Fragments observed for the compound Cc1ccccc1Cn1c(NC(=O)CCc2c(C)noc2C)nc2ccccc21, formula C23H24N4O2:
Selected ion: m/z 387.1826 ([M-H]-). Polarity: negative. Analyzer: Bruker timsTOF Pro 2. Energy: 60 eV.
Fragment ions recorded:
#m/z;intensidad;asignación
132.057;100;C7H6N3-
158.036;26;C8H4N3O-
131.049;12;
CCS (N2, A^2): 197.9
